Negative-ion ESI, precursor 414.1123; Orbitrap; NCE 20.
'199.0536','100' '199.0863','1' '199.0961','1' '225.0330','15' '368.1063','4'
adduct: [M+HCOO]-
formula: C19H19N3O3S
fragments: 368.1063 C19H18N3O3S-; 225.0330 C9H9N2O3S-
smiles: c1(NC(=O)Nc2cccc3ccccc23)ccc(S(=O)(=O)NCC)cc1
